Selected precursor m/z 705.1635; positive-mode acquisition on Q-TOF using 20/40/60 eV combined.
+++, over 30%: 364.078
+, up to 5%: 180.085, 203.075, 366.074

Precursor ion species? [2M+Na]+. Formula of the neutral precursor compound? C14H19N3O3S2. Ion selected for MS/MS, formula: C28H38N6NaO6S4+.
